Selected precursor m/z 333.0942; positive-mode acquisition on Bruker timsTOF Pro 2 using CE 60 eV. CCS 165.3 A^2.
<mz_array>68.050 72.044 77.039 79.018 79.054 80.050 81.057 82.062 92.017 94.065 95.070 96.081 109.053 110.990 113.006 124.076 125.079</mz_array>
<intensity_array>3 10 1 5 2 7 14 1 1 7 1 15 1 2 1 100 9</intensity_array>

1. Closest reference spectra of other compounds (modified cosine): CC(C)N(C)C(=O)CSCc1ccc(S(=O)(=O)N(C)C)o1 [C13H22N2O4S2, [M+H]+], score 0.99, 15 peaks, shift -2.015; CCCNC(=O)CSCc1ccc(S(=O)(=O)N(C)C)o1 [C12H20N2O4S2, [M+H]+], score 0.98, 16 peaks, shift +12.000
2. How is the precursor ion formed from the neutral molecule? [M+H]+
3. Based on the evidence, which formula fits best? C13H20N2O4S2
4. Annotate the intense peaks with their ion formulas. 96.081 C6H10N+; 94.065 C6H8N+; 81.057 C5H7N+; 80.050 C5H6N+; 79.018 C5H3O+; 72.044 C3H6NO+
5. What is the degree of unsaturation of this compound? 5
6. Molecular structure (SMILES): CN(C)S(=O)(=O)c1ccc(CSC2CCCCNC2=O)o1
